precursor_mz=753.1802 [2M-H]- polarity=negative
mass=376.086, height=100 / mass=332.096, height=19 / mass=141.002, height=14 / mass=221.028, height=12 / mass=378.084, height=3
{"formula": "C18H19NO6S", "precursor_ion": "C36H37N2O12S2-", "fragments": "376.086 C18H18NO6S-; 332.096 C17H18NO4S-; 221.028 C11H9O3S-; 141.002 C6H5O2S-", "smiles": "O=C(c1occc1CS(=O)(=O)c1ccccc1)N1CCCC(C(=O)O)C1", "instrument": "Bruker timsTOF Pro 2", "collision_energy": "stepped 20/40/60 eV", "ccs": "256.1"}
